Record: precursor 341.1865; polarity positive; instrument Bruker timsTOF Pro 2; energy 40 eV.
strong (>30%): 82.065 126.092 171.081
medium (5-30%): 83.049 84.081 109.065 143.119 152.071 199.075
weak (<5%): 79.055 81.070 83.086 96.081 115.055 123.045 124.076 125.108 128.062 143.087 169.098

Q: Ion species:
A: [M+H]+
Q: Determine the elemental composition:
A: C20H24N2O3
Q: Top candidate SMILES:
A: c1c2c(cc3c(CC(=O)N4CCC(CC(N)=O)CC4)coc13)CCC2
